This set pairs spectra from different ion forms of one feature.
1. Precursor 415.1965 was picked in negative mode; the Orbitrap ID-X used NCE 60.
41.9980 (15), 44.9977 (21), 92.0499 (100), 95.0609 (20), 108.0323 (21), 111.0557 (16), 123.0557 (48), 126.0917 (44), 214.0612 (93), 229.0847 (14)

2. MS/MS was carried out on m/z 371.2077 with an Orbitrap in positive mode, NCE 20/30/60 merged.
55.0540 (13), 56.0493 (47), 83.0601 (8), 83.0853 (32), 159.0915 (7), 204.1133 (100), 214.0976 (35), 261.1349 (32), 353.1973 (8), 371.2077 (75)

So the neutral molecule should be 370.1983 from 415.1965 as [M+HCOO]-, 370.2004 from 371.2077 as [M+H]+.
FORMULA: C20H26N4O3
FRAGMENTS: from the [M+HCOO]- precursor, 214.0612 C11H8N3O2-, 126.0917 C7H12NO-, 123.0557 C6H7N2O-, 108.0323 C5H4N2O-, 92.0499 C6H6N-
SMILES: Cc1c(NC(=O)CNC(=O)C2CCCCC2)c(=O)n(-c2ccccc2)n1C
